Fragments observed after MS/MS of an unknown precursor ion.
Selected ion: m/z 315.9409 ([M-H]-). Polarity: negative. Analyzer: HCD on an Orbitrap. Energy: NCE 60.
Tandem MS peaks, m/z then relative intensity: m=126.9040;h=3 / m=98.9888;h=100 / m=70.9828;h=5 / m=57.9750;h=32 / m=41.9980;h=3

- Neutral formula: C9H8IN3S
- Notes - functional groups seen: thioether; benzene ring
- Structure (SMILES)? Ic1ccc(CSc2ncn[nH]2)cc1
